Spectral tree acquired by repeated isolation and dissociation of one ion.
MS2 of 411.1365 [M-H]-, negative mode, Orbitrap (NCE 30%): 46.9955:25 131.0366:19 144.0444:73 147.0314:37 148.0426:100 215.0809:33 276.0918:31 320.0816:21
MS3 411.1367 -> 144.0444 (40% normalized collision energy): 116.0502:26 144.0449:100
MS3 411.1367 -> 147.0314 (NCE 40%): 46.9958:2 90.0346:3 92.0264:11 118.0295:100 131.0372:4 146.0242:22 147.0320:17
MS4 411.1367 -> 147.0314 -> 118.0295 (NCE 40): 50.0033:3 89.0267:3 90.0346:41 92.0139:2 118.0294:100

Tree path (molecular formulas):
C22H23N2O4S- -(C13H17NO3S)-> C9H6NO-
formula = C22H24N2O4S
smiles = CSCCC(NC(=O)Cn1ccc2cc(OCc3ccccc3)ccc21)C(=O)O
